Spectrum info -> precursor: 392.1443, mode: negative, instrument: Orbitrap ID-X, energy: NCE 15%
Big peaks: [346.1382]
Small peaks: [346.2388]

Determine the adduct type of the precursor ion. [M+HCOO]-
Elemental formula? C15H20F3N3O3
Which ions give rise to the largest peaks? 346.1382 C15H19F3N3O3-
Which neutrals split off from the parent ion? CH2O2 (formic acid from the adduct) to 346.1382
From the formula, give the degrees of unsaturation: 6
Notes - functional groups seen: amide; alcohol; tertiary amine; pyridine; morpholine; trifluoromethyl
Annotated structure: CC1COCC(CO)(CNC(=O)c2ccnc(C(F)(F)F)c2)N1C
